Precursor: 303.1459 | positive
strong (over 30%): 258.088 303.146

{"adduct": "[M+H]+", "neutral_mass": "302.1379", "candidate_formulas": "C8H24ClN6O2P (-0.2 ppm), C15H18N4O3 (+2.4 ppm), C15H21ClF2N2 (+8.2 ppm); 32 CHNOPSFCl formulas within 10 ppm", "formula": "C15H18N4O3", "precursor_ion": "C15H19N4O3+", "smiles": "CN(C)Cc1ccc(-c2noc(C3CCOC(=O)N3)n2)cc1", "instrument": "Bruker timsTOF Pro 2", "collision_energy": "20 eV", "ccs": "185.8"}
